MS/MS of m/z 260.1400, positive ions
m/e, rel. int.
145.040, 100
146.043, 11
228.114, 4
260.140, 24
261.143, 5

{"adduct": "[M+H]+", "candidate_formulas": "C9H20F3N3S (-1.1 ppm), C14H17N3O2 (+2.5 ppm), C8H19F2N3O4 (-6.3 ppm), C7H14FN9O (+8.4 ppm); 12 CHNOPSFCl formulas within 10 ppm", "formula": "C14H17N3O2", "fragments": "228.114 C13H14N3O+; 145.040 C8H5N2O+", "smiles": "COCCN(C(=O)c1cn2ccccc2n1)C1CC1", "instrument": "Bruker timsTOF Pro 2", "collision_energy": "20 eV", "ccs": "157.6"}
